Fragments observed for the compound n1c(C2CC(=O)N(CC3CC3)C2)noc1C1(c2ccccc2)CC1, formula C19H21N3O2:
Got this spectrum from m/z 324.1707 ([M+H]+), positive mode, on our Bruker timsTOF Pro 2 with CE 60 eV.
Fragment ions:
84.0450 4 C4H6NO+
91.0547 51 C7H7+
103.0554 2 C8H7+
115.0549 100 C9H7+
117.0708 63 C9H9+
